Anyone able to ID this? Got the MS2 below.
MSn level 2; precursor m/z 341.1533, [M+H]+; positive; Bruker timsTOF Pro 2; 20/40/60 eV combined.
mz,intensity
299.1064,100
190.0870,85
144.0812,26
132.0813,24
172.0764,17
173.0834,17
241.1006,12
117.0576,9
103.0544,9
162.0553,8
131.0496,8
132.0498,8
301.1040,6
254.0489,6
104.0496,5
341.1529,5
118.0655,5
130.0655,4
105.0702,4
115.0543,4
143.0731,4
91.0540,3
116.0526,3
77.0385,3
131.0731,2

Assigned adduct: [M+H]+. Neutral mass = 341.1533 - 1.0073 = 340.1460 Da.
Formula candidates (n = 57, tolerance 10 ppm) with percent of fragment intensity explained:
C16H24N2O4S +1.0 ppm, 96%
C9H19ClF2N10 +2.8 ppm, 76%
C9H21FN8O3S +5.5 ppm, 80%
Best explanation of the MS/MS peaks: C16H24N2O4S (+1.0 ppm, RDBE 6).
Here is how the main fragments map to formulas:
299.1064 C13H19N2O4S+, loss of propene (C3H6)
190.0870 C11H12NO2+, loss of C5H13NO2S
172.0764 C11H10NO+, loss of C5H15NO3S
144.0812 C10H10N+, loss of C6H15NO4S
132.0813 C9H10N+, loss of C7H15NO4S
Fragmentation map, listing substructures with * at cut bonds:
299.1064 *OCC(=O)N1CCCc2ccc(S(=O)(=O)N(C)C)cc21
190.0870 *OCC(=O)N1CCCc2ccc(*)cc21
172.0764 *CC(=O)N1CCCc2ccc(*)cc21
132.0813 *c1ccc2c(c1)N(*)CCC2
Solution: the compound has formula C16H24N2O4S and SMILES CC(C)OCC(=O)N1CCCc2ccc(S(=O)(=O)N(C)C)cc21.
